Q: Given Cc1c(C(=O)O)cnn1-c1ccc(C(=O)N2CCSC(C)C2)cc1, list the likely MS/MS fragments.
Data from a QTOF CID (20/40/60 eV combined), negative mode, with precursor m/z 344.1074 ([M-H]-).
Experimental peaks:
strong (>30%): 300.1190 [C16H18N3OS-]
medium (5-30%): 92.0508 [C6H6N-] 116.0541 [C5H10NS-] 157.0768 [C10H9N2-] 175.0881 [C10H11N2O-] 235.0912 344.1085 [C17H18N3O3S-]
weak (<5%): 161.0722 [C9H9N2O-] 226.0982 [C13H12N3O-] 240.1146 [C14H14N3O-]
